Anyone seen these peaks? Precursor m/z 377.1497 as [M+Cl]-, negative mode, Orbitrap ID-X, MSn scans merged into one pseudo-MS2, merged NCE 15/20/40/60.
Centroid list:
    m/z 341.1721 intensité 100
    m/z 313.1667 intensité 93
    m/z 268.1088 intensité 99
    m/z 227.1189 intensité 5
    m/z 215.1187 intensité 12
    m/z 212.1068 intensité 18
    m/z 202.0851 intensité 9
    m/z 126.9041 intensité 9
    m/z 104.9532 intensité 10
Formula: C17H22N6O2. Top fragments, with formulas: 341.1721 C17H21N6O2-. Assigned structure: CN(C)C(=O)c1nnn(-c2ccc(NC(=O)CC3CCCC3)cc2)n1.
